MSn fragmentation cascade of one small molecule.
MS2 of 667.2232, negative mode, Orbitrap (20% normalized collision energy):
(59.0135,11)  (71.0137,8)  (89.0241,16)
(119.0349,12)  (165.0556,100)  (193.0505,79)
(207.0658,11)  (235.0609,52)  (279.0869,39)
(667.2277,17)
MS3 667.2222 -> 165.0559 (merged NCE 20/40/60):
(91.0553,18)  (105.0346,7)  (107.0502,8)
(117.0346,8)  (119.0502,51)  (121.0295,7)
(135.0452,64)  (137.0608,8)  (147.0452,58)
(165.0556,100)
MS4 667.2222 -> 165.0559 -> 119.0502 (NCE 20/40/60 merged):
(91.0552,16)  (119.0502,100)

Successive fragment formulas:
C31H39O16- -(C22H30O13)-> C9H9O3- -(CH2O2)-> C8H7O-
Question: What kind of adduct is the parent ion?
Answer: [M-H]-
Question: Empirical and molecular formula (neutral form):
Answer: C31H40O16
Question: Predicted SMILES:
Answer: COc1ccc(C=CC(=O)OC2C(C)OC(OC3C=C(CO)C4C(OC5OC(CO)C(O)C(O)C5O)OC=CC34)C(O)C2O)cc1O
Question: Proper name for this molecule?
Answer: Scropheanoside I
